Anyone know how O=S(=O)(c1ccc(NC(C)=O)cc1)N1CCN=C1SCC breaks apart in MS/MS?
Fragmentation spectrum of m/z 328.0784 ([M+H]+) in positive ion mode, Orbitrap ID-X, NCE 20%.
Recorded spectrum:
(328.0792, 829) (C13H18N3O3S2+);
(241.0647, 116) (C10H13N2O3S+);
(198.0224, 562) (C8H8NO3S+);
(162.0666, 24);
(134.0604, 47) (C8H8NO+);
(131.0640, 999) (C5H11N2S+);
(129.0484, 56) (C5H9N2S+);
(108.0446, 27)
